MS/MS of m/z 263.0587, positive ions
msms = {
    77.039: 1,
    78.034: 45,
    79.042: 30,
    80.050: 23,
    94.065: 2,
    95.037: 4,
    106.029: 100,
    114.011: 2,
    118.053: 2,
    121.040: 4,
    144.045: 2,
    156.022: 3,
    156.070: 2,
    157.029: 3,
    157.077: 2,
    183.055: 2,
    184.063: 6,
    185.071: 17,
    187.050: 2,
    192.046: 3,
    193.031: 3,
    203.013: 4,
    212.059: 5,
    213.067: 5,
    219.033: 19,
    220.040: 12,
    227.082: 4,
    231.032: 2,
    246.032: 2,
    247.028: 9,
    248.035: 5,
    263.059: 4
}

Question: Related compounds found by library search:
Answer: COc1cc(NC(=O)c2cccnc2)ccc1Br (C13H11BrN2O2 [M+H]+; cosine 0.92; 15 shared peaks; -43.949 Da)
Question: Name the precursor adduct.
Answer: [M+H]+
Question: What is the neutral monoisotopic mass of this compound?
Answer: 262.0509
Question: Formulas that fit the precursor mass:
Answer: C6H10F4N4OS (+1.1 ppm), C8H14ClF3N2S (-1.6 ppm), C13H11ClN2O2 (+2.0 ppm), C8H16F2O3S2 (+2.0 ppm); 38 CHNOPSFCl formulas within 10 ppm
Question: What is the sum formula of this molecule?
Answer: C13H11ClN2O2
Question: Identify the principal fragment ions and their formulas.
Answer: 219.033 C11H8ClN2O+; 106.029 C6H4NO+; 80.050 C5H6N+; 79.042 C5H5N+; 78.034 C5H4N+
Question: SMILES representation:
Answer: COc1cc(NC(=O)c2cccnc2)ccc1Cl
Question: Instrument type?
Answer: Bruker timsTOF Pro 2
Question: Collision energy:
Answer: 40 eV
Question: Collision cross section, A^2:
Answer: 165.4
